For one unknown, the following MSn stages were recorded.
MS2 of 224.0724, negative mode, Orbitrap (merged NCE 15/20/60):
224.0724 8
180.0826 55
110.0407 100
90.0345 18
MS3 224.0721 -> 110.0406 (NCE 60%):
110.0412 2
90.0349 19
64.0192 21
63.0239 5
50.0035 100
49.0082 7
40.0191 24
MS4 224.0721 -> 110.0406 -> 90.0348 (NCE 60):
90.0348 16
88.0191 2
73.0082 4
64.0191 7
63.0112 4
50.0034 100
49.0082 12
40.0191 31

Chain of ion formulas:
C11H11FNO3- -(C5H6O3)-> C6H5FN- -(FH)-> C6H4N-
Adduct	[M-H]-
Formula	C11H12FNO3
Smiles	CC(C)C(=O)Nc1cccc(F)c1C(=O)O
